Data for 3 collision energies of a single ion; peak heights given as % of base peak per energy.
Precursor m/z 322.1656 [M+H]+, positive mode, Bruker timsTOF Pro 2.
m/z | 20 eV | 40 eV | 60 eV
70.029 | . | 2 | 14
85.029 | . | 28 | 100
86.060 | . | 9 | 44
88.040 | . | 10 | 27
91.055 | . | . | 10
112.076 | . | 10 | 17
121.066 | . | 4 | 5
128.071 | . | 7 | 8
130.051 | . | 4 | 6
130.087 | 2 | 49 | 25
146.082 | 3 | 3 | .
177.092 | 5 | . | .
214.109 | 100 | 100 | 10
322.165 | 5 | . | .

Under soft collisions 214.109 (C10H16NO4+) leads; under hard collisions 85.029 (C4H5O2+) leads.
{"fragments": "214.109 C10H16NO4+; 130.087 C6H12NO2+; 112.076 C6H10NO+; 88.040 C3H6NO2+; 86.060 C4H8NO+; 85.029 C4H5O2+; 70.029 C3H4NO+", "formula": "C17H23NO5", "smiles": "Cc1cccc(OCCCC(=O)N2CCOC(CC(=O)O)C2)c1"}
